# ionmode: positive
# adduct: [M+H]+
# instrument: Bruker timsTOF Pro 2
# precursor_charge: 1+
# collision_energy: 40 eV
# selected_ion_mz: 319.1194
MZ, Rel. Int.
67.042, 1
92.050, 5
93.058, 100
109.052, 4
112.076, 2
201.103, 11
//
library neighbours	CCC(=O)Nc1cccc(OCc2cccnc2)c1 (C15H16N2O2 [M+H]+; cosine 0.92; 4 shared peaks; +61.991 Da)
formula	C18H14N4O2
fragments	201.103 C12H13N2O+; 93.058 C6H7N+; 92.050 C6H6N+
smiles	N#Cc1c[nH]c(C(=O)Nc2cccc(OCc3ccncc3)c2)c1
